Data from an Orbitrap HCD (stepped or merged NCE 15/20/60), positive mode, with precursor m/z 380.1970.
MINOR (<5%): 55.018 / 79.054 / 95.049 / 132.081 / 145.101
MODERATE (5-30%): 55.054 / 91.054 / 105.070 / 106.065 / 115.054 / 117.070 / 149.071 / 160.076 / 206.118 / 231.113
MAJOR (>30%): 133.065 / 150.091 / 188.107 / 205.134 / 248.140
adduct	[M+H]+
precursor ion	C22H26N3O3+
fragments	248.140 C13H18N3O2+, 205.134 C12H17N2O+, 188.107 C12H14NO+, 150.091 C9H12NO+, 133.065 C9H9O+
diagnostic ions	91.054 = benzyl/tropylium
formula	C22H25N3O3
rdbe	12
smiles	O=C(NCc1cccc(NC(=O)C2CCC2)c1)NC1c2ccccc2CC1O
